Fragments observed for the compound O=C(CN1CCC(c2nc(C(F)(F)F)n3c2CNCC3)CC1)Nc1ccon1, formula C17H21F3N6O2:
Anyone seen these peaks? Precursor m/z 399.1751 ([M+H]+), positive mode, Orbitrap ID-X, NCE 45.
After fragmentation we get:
70.065 : 100.0%
287.148 : 76.7%
244.105 : 25.2%
96.080 : 5.7%
94.065 : 4.2%
42.034 : 3.6%
56.049 : 3.1%
